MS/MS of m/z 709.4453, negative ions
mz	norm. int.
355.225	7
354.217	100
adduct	[2M-H]-
formula	C21H29N3O2
fragments	354.217 C21H28N3O2-
instrument	Bruker timsTOF Pro 2
collision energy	20 eV
ccs	269.9
